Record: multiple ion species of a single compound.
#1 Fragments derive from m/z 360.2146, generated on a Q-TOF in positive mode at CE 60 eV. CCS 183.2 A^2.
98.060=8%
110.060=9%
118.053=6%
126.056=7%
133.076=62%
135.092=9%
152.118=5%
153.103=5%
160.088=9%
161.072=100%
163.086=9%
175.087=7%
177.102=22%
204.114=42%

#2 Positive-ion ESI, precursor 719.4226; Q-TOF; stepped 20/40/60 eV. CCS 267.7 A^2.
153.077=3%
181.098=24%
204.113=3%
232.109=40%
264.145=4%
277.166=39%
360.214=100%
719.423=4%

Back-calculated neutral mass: 359.2073 from 360.2146 as [M+H]+; 359.2077 from 719.4226 as [2M+H]+.
Formula: C17H25N7O2
Fragments: from the [2M+H]+ precursor, 360.214 C17H26N7O2+; 277.166 C14H21N4O2+; 264.145 C12H18N5O2+; 232.109 C12H14N3O2+; 181.098 C9H13N2O2+
Smiles: CCN1C(=O)CC(C(=O)NCCn2cnnc2C)C1c1cnn(C)c1C
